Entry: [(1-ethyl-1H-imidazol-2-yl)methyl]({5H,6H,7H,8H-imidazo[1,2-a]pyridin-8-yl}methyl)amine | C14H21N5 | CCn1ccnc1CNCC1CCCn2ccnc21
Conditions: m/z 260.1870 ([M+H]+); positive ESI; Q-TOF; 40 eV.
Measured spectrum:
- above 30% of base peak: 109.0763; 164.1185; 135.0920; 81.0446
- 5-30%: 122.0841; 121.0759; 120.0682
- below 5%: 97.0766; 133.0767; 149.0948; 107.0602
CCS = 156.9
